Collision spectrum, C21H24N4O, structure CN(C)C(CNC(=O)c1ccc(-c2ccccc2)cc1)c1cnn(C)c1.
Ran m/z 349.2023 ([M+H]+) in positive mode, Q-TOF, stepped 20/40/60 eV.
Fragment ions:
strong (>30%): 153.0706 181.0666 304.1454
medium (5-30%): 152.0632
weak (<5%): 151.0550
Ion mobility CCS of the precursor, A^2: 195.9
